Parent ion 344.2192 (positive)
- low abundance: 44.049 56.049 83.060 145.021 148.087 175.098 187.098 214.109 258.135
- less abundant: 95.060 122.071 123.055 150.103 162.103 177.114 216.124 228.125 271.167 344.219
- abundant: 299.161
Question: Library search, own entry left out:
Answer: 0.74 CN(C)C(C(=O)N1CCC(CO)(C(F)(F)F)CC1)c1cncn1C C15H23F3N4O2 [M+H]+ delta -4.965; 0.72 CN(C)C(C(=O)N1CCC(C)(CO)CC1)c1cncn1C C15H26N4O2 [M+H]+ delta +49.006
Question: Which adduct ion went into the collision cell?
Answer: [M+H]+
Question: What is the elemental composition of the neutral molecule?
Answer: C17H25N7O
Question: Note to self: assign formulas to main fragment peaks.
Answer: 299.161 C15H19N6O+, 216.124 C11H14N5+, 123.055 C6H7N2O+, 122.071 C6H8N3+, 95.060 C5H7N2+
Question: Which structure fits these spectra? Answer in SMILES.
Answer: CN(C)C(C(=O)N1CCCC(c2ccnc(N)n2)C1)c1cncn1C
Question: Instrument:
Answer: Orbitrap ID-X, MSn scans merged into one pseudo-MS2
Question: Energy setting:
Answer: NCE 15/20/40/60 merged
